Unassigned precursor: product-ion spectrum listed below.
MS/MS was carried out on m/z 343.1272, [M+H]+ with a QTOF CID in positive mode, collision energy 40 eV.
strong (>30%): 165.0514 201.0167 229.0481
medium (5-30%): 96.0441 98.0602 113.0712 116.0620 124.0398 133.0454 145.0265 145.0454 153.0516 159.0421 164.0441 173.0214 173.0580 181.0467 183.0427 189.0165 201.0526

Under [M+H]+, neutral M equals 343.1272 - 1.0073 = 342.1199 Da.
Mass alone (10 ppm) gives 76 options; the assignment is C16H17F3N2O3, error +2.3 ppm, RDBE 8.
Breaking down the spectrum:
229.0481 C11H8F3O2+, loss of C5H10N2O
201.0526 C10H8F3O+, loss of C6H10N2O2
201.0167 C9H4F3O2+, loss of C7H14N2O
189.0165 C8H4F3O2+, loss of C8H14N2O
173.0580 C9H8F3+, loss of C7H10N2O3
165.0514 C10H7F2+, loss of C6H11FN2O3
153.0516 C9H7F2+, loss of C7H11FN2O3
Taken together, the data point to 1-[2-(prop-2-en-1-yloxy)-5-(trifluoromethyl)benzoyl]pyrrolidine-3-carboxamide (C16H17F3N2O3; C=CCOc1ccc(C(F)(F)F)cc1C(=O)N1CCC(C(N)=O)C1).
Similar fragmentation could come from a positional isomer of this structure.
